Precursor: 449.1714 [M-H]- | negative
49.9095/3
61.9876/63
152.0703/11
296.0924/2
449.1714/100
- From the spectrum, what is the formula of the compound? C26H22N6O2
- Molecular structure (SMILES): c1cccc2nc(-c3c(N)n(-c4cc(OC)cc(OC)c4)c4nc5ccccc5nc34)n(C)c12
- Which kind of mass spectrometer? Orbitrap ID-X
- Energy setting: 20% (normalized)
